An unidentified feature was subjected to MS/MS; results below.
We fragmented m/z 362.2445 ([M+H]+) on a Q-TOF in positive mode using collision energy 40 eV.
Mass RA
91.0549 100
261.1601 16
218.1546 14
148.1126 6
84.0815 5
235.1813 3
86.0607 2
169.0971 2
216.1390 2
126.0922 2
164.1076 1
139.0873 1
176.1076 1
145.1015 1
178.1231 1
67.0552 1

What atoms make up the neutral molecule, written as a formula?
C20H31N3O3
2D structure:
CCC(NC(=O)NCC1(O)CCC1)C1CN(Cc2ccccc2)CCO1
Common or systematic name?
1-[1-(4-benzylmorpholin-2-yl)propyl]-3-[(1-hydroxycyclobutyl)methyl]urea
